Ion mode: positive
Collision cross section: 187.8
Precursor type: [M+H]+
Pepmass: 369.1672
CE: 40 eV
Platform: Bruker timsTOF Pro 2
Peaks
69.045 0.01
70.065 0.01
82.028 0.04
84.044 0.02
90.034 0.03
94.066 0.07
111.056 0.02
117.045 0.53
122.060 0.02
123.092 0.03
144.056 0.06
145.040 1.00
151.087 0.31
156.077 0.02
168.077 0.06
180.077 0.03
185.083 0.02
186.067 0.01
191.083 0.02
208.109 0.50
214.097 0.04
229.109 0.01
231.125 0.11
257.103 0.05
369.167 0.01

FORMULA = C18H20N6O3
FRAGMENTS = 231.125 C12H15N4O+, 214.097 C12H12N3O+, 208.109 C10H14N3O2+, 168.077 C7H10N3O2+, 145.040 C8H5N2O+, 144.056 C8H6N3+, 117.045 C7H5N2+, 82.028 C4H4NO+
GROUPS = amide, pyrrolidine, pyrimidine
SMILES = Cn1c(N2CCC(NC(=O)c3cc4cccn4cn3)C2)cc(=O)n(C)c1=O
